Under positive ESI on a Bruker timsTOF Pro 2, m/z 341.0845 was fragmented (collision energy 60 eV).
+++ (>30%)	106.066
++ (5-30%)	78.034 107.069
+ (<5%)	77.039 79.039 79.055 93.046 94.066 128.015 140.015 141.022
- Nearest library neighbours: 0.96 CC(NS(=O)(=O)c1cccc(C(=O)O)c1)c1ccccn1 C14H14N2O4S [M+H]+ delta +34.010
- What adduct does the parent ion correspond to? [M+H]+
- Candidate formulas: C14H17ClN4O2S (+3.4 ppm), C10H21N4O3PS2 (-6.0 ppm), C14H14ClFN4O3 (+9.9 ppm); 106 CHNOPSFCl formulas within 10 ppm
- Molecular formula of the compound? C14H17ClN4O2S
- Connectivity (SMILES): CCNc1ncc(S(=O)(=O)NCCc2ccccn2)cc1Cl
